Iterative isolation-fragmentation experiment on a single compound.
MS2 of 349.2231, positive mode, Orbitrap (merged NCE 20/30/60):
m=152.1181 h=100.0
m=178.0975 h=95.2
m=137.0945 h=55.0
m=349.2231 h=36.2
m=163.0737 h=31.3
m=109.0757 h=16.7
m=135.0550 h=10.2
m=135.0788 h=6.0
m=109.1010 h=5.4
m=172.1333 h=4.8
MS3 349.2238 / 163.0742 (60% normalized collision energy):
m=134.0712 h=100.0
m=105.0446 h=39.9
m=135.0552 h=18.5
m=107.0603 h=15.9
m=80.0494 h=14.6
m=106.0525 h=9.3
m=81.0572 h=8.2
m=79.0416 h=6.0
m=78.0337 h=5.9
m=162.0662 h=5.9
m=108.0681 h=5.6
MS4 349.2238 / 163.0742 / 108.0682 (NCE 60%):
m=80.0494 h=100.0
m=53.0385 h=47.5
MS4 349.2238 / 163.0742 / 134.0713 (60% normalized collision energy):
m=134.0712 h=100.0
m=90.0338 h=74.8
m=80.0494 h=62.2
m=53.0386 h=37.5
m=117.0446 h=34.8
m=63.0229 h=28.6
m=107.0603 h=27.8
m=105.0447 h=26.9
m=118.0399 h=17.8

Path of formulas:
C18H29N4O3+, minus C10H20NO2 gives C8H9N3O+, minus C2HNO gives C6H8N2+
C18H29N4O3+, minus C10H20NO2 gives C8H9N3O+, minus CHO gives C7H8N3+
Which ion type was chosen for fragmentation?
[M+H]+
Elemental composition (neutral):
C18H28N4O3
Can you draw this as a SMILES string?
Cc1ccc(NC(=O)NC(C)C2CC(C(=O)O)C2(C)C)c(N(C)C)n1
